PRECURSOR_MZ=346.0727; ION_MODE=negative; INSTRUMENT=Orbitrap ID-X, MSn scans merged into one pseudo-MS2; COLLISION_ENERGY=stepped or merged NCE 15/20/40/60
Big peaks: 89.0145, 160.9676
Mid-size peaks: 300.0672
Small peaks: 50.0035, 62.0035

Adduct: [M+HCOO]-
Candidate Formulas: C13H17Cl2N3O (-1.2 ppm), C11H21ClFNOS2 (+2.6 ppm), C8H14ClF2N5O3 (-2.7 ppm), C11H15F4NO2S (-4.9 ppm); 26 CHNOPSFCl formulas within 5 ppm
Formula: C13H17Cl2N3O
Precursor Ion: C14H18Cl2N3O3-
Groups: urea, pyridine, aryl chloride
Smiles: O=C(Nc1cc(Cl)nc(Cl)c1)NC1CCCCCC1
